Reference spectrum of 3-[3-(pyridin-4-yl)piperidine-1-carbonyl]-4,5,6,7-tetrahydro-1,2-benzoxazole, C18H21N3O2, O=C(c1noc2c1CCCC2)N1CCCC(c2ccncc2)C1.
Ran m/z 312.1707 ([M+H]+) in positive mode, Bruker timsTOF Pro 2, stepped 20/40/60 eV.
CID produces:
| m/z | rel. int. |
|---|---|
| 93.059 | 3 |
| 106.066 | 5 |
| 117.059 | 5 |
| 118.066 | 5 |
| 119.074 | 3 |
| 120.082 | 36 |
| 124.076 | 2 |
| 130.066 | 8 |
| 131.073 | 5 |
| 132.081 | 8 |
| 144.082 | 4 |
| 146.097 | 15 |
| 161.109 | 2 |
| 189.103 | 15 |
| 312.172 | 100 |
Ion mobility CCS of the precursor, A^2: 179.5
